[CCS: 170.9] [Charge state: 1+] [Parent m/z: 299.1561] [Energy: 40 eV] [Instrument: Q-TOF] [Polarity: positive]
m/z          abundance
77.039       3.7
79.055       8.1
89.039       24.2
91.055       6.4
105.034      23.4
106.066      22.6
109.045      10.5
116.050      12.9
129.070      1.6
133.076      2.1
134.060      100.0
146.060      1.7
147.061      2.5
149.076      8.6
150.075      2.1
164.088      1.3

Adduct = [M+H]+
Formula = C18H19FN2O
Smiles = c1cc(C(=O)N2CCc3cccc(F)c3C2C)ccc1CN
